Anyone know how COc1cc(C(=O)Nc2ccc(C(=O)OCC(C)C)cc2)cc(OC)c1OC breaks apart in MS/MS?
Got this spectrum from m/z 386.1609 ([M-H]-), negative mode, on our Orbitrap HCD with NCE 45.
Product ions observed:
strong [30-100%]: 137.0236; 356.1124 [C19H18NO6-]
medium [5-30%]: 81.0340 [C5H5O-]; 109.0289; 120.0084; 135.0318 [C7H5NO2-]; 312.0865 [C17H14NO5-]; 338.1019 [C19H16NO5-]; 341.0890; 355.1047 [C19H17NO6-]; 370.1282 [C20H20NO6-]
weak [0-5%]: 41.9981 [CNO-]; 152.0470 [C8H8O3-]; 155.0341; 192.1022 [C11H14NO2-]; 268.0964 [C16H14NO3-]; 301.0940 [C16H15NO5-]; 328.1175 [C18H18NO5-]; 342.1335 [C19H20NO5-]; 371.1361 [C20H21NO6-]
